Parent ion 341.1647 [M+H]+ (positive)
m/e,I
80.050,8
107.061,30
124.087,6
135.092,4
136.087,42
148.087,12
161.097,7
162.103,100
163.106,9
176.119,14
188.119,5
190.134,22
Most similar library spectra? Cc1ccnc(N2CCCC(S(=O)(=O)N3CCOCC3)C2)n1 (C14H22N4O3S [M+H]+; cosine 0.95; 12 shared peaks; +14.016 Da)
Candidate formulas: C15H30ClO4P (+1.2 ppm), C15H24N4O3S (+1.5 ppm), C13H26FN2O5P (+3.2 ppm), C12H28N4O3S2 (-8.4 ppm); 46 CHNOPSFCl formulas within 10 ppm
Formula: C15H24N4O3S
Structure, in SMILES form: Cc1cnc(N2CCCC(S(=O)(=O)N3CCOCC3)C2)nc1C
Identified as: 4-{[1-(4,5-dimethylpyrimidin-2-yl)piperidin-3-yl]sulfonyl}morpholine
Which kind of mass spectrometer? Bruker timsTOF Pro 2
Collision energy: 60 eV
CCS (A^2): 176.4
